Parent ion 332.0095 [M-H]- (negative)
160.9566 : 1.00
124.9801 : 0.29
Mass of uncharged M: 333.0171
Formula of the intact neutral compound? C13H13Cl2NO5
Identify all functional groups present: carboxylic acid; amide; benzene ring; morpholine; aryl chloride
Connectivity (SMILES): O=C(O)C1COCCN1C(=O)COc1cc(Cl)ccc1Cl
MS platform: Bruker timsTOF Pro 2
Energy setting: 60 eV
Collision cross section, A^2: 242.1
